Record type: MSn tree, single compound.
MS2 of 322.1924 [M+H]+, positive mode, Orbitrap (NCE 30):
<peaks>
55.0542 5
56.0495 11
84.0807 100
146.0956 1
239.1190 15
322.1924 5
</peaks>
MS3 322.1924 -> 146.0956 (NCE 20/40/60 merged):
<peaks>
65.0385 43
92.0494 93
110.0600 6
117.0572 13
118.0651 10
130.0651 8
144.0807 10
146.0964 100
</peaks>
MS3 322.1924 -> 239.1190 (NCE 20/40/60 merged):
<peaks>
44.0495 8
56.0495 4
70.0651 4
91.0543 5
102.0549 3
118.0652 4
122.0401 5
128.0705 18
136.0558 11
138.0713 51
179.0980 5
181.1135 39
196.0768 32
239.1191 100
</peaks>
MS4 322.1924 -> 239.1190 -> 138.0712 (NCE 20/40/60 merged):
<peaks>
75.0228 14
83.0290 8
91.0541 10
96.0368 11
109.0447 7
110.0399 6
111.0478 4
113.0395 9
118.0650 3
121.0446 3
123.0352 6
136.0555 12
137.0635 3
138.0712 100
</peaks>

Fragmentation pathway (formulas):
C17H25FN3O2+ -(C7H13FN2O2)-> C10H12N+
C17H25FN3O2+ -(C5H9N)-> C12H16FN2O2+ -(C4H7NO2)-> C8H9FN+
{"formula": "C17H24FN3O2", "smiles": "O=C(COC1CCNCC1)N1CCN(c2ccc(F)cc2)CC1"}
